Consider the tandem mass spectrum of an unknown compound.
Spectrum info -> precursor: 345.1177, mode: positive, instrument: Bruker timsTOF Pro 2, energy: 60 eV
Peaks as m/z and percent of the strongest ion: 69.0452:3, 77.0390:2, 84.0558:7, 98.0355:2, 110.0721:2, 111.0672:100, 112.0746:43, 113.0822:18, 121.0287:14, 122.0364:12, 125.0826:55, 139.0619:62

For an [M+H]+ ion, the uncharged species has mass 345.1177 - 1.0073 = 344.1104 Da.
Mass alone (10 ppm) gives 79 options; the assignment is C14H15F3N4O3, error +2.3 ppm, RDBE 8.
With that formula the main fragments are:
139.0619 C5H7N4O+, loss of C9H9F3O2
125.0826 C5H9N4+, loss of C9H7F3O3
121.0287 C7H5O2+, loss of C7H11F3N4O
113.0822 C4H9N4+, loss of C10H7F3O3
84.0558 C3H6N3+, loss of C11H10F3NO3
Q: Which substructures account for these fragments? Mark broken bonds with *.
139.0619 *C(=O)Nc1nc(C)nn1C
113.0822 *Nc1nc(C)nn1C
Which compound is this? N-(1,3-dimethyl-1H-1,2,4-triazol-5-yl)-2-[2-(2,2,2-trifluoroethoxy)phenoxy]acetamide, C14H15F3N4O3, SMILES Cc1nc(NC(=O)COc2ccccc2OCC(F)(F)F)n(C)n1.
